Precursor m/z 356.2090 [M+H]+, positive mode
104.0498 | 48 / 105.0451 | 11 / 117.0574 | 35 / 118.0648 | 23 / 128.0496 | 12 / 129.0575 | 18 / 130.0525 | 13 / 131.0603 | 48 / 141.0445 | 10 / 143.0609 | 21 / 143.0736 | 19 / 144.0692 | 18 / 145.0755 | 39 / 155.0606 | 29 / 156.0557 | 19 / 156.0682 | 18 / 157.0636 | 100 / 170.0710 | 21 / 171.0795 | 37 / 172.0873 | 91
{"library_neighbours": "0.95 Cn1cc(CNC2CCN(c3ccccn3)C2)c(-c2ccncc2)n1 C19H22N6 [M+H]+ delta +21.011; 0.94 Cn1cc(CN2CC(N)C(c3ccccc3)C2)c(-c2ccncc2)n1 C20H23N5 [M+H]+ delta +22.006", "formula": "C19H25N5O2", "fragments": "172.0873 C10H10N3+, 131.0603 C8H7N2+, 104.0498 C7H6N+", "groups": "amide, tertiary amine, pyridine, piperazine, pyrazole", "smiles": "Cn1cc(CN2CCN(C(=O)C3CCCO3)CC2)c(-c2ccncc2)n1", "instrument": "Bruker timsTOF Pro 2", "collision_energy": "60 eV", "ccs": "187.7"}
